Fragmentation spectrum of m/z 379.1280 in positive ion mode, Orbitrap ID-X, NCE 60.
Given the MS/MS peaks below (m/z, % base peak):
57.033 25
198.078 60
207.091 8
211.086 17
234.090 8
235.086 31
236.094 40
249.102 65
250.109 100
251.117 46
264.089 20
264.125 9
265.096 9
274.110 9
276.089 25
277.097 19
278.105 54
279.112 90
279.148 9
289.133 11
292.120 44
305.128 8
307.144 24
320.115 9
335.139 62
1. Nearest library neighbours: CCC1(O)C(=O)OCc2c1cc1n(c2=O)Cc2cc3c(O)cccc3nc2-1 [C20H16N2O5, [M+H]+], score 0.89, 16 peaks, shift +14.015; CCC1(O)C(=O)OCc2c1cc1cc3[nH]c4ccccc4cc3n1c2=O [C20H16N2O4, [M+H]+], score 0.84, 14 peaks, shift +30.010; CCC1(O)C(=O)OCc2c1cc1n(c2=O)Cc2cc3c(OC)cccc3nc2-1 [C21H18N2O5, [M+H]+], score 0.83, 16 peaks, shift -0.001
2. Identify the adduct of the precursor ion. [M+H]+
3. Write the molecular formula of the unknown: C21H18N2O5
4. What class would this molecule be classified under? Alkaloids and derivatives / Camptothecins
5. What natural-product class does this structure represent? Alkaloids; Tryptophan alkaloids
6. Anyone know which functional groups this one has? lactone; alcohol; methoxy; benzene ring; pyridine
7. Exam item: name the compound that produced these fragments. 10-Methoxycamptothecin
8. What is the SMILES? c12cc3n(c(=O)c1COC(=O)C2(O)CC)Cc1cc2cc(OC)ccc2nc1-3
